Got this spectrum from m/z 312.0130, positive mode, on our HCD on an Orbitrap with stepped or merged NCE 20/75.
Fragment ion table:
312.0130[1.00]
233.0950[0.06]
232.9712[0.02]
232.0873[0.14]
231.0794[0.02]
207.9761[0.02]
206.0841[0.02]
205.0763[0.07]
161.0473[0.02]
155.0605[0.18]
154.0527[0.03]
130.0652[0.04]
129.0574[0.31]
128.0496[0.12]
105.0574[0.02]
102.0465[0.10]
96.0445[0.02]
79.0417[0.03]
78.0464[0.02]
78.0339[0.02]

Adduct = [M+H]+
Formula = C15H10BrN3
Name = 4'-Bromo-2,2':6',2''-terpyridine
Smiles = c1(-c2cc(Br)cc(-c3ccccn3)n2)ccccn1
